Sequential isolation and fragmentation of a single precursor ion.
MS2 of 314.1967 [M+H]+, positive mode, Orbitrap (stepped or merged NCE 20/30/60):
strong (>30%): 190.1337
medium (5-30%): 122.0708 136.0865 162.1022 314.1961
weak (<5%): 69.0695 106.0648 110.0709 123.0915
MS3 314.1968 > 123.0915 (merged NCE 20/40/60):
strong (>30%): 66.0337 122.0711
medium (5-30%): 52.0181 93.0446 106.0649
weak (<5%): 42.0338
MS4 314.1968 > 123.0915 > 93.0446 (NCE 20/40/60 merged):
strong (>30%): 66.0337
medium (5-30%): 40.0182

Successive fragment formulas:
C17H24N5O+ -(C10H13N3O)-> C7H11N2+ -(C2H6)-> C5H5N2+
Question: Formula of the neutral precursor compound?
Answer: C17H23N5O
Question: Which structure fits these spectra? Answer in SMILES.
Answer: Cc1cc(N2CCC(COc3ncnc(C)c3C)CC2)ncn1
